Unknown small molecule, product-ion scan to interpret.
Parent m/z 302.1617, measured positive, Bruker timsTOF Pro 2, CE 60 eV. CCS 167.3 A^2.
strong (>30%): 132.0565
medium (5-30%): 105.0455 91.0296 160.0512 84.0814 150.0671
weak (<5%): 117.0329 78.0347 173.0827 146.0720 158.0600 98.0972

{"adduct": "[M+H]+", "formula": "C15H19N5O2", "rdbe": "9", "groups": "amide; lactam; pyridine; imidazole", "smiles": "CN(C(=O)c1ccnc2c1ncn2C)C1CCCCNC1=O", "name": "N,3-dimethyl-N-(2-oxoazepan-3-yl)-3H-imidazo[4,5-b]pyridine-7-carboxamide"}
